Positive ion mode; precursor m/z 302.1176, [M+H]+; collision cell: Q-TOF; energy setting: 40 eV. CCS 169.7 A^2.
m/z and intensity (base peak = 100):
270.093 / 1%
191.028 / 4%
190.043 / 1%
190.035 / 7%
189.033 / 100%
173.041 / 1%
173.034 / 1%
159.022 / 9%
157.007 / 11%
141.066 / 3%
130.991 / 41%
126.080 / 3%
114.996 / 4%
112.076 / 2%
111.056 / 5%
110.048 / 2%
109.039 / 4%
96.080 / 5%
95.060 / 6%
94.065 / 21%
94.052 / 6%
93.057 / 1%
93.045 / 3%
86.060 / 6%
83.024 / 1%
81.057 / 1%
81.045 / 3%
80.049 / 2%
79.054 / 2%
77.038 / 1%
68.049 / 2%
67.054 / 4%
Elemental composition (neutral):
C12H19N3O4S
Report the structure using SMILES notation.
COCCn1cc(S(=O)(=O)N2CC(O)C3(CC3)C2)cn1
